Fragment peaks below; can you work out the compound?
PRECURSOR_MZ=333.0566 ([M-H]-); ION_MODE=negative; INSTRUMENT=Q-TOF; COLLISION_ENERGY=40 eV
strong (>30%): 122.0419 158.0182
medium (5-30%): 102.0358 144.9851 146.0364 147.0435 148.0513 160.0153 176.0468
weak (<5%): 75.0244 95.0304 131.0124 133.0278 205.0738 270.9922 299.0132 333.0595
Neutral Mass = 334.0633
Fragments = 176.0468 C8H6N3O2-; 158.0182 C7H6ClFN-; 148.0513 C7H6N3O-; 146.0364 C7H4N3O-; 122.0419 C7H5FN-
Formula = C15H12ClFN4O2
Groups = amide; phenol; benzene ring; pyridine; pyrazole; aryl fluoride; aryl chloride
Smiles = CN(C(=O)c1cnc2c(cnn2C)c1O)c1ccc(F)c(Cl)c1
